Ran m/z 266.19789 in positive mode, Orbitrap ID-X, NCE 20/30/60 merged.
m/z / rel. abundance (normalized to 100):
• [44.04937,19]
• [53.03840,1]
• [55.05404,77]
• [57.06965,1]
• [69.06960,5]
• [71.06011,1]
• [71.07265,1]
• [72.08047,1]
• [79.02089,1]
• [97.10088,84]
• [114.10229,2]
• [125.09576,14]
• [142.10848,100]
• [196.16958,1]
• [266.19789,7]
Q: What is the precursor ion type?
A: [M+H]+
Q: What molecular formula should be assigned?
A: C13H23N5O
Q: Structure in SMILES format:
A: C1CC(C(=O)N(C)CC(C)c2nn[nH]n2)C(C)(C)C1
